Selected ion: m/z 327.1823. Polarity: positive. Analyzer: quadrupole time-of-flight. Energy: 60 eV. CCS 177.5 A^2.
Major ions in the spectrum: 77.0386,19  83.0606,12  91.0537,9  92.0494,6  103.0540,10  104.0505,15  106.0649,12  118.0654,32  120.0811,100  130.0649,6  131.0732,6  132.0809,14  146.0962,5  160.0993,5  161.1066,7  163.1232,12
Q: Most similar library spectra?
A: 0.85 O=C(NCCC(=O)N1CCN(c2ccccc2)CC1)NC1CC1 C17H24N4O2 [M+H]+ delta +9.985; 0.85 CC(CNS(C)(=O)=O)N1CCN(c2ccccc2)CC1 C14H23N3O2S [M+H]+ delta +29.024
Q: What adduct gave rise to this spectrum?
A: [M+H]+
Q: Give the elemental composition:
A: C18H22N4O2
Q: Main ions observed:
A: 120.0811 C8H10N+; 118.0654 C8H8N+; 77.0386 C6H5+
Q: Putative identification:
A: 3-(3-cyclopropyl-1,2,4-oxadiazol-5-yl)-1-(4-phenylpiperazin-1-yl)propan-1-one
Q: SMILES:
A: O=C(CCc1nc(C2CC2)no1)N1CCN(c2ccccc2)CC1
